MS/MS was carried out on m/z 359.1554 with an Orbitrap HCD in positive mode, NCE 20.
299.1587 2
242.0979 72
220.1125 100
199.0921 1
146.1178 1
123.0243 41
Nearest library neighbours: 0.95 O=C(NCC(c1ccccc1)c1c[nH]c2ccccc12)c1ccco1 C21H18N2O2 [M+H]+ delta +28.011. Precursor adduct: [M+H]+. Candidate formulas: C23H19FN2O (-0.1 ppm), C14H25ClF2N2O4 (+2.9 ppm), C20H20F2N2O2 (-3.2 ppm), C13H25F2N2O5P (+3.4 ppm); 39 CHNOPSFCl formulas within 5 ppm. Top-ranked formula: C23H19FN2O. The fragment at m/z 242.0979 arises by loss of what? C8H7N. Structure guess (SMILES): c1[nH]c2ccccc2c1C(CNC(=O)c1ccccc1F)c1ccccc1. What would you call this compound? 2-fluoro-N-[2-(1H-indol-3-yl)-2-phenylethyl]benzamide.
